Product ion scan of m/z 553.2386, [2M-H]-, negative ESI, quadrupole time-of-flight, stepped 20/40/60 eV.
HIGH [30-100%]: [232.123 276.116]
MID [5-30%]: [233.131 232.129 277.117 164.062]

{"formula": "C14H16FN3O2", "precursor_ion": "C28H31F2N6O4-", "fragments": "276.116 C14H15FN3O2-; 164.062 C8H7FN3-", "smiles": "Cn1c(N2CCCC(C(=O)O)C2)nc2c(F)cccc21", "name": "1-(4-fluoro-1-methyl-1H-1,3-benzodiazol-2-yl)piperidine-3-carboxylic acid"}
